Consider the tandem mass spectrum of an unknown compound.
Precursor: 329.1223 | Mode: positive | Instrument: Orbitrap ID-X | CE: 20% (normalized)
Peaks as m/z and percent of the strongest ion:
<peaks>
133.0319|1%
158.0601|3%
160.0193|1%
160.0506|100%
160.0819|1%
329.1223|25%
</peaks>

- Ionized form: [M+H]+
- neutral_monoisotopic_mass: 328.1147
- Composition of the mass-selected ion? C14H16F3N4O2+
- Note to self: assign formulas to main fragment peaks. 160.0506 C8H6N3O+
- What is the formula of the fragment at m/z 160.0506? C8H6N3O+
- The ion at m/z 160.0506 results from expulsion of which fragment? C6H10F3NO
- What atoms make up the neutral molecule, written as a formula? C14H15F3N4O2
- how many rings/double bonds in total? 8
- What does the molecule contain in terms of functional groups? alcohol, urea, pyridine, piperidine, imidazole, trifluoromethyl
- Top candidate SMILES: C(=O)(Nc1ccn2ccnc2c1)N1CCC(O)(C(F)(F)F)CC1
